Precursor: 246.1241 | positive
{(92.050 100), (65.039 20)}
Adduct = [M+H]+
Formula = C13H15N3O2
Fragments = 92.050 C6H6N+
Groups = amide; pyridine
Name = N,6-dimethyl-N-[(5-methyl-1,2-oxazol-3-yl)methyl]pyridine-2-carboxamide
Smiles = Cc1cccc(C(=O)N(C)Cc2cc(C)on2)n1
Instrument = Bruker timsTOF Pro 2
Collision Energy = 60 eV
Ccs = 152.6
